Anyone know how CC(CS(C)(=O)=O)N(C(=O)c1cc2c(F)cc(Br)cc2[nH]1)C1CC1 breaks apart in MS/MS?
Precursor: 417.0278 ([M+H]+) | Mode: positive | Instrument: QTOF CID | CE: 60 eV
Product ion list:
84.081 (36, C5H10N+), 178.089 (14, C7H16NO2S+), 184.940 (100), 211.951 (78, C8H4BrFN+), 239.946 (54, C9H4BrFNO+)
Collision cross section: 185.5
